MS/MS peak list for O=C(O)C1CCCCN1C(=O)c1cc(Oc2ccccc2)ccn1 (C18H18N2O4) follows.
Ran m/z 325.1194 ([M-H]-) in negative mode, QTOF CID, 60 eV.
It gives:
# large [above 30% of base peak]
93.035 [C6H5O-], 94.030 [C5H4NO-], 170.061 [C11H8NO-], 177.104 [C10H13N2O-]
# medium [5-30%]
142.065 [C10H8N-], 183.068, 195.056 [C12H7N2O-], 196.076, 205.099 [C11H13N2O2-]
# small [below 5%]
119.024 [C6H3N2O-], 120.045 [C7H6NO-], 168.045 [C11H6NO-], 175.090, 208.080, 209.070 [C13H9N2O-]
